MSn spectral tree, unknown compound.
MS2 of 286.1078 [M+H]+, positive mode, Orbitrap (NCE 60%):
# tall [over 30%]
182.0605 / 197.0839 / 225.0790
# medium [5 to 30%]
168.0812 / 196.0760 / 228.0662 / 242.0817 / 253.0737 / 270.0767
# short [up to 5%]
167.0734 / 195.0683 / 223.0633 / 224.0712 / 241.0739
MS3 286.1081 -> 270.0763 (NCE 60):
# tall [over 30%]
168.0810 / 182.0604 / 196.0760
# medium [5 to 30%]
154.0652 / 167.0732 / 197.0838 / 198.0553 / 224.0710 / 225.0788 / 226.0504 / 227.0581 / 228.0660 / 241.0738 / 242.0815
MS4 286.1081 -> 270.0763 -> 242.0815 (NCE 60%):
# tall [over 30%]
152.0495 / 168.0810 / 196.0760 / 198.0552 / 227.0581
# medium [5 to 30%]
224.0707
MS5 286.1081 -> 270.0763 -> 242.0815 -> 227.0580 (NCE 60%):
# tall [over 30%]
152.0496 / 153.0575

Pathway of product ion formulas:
C16H16NO4+ -(CH4)-> C15H12NO4+ -(CO)-> C14H12NO3+ -(CH3)-> C13H9NO3+
formula	C16H15NO4
smiles	COc1cc2c(c(OC)c1O)c(=O)c1ccccc1n2C
name	1,3-dimethoxy-2-hydroxy-10-methyl-9(10h)-acridinone
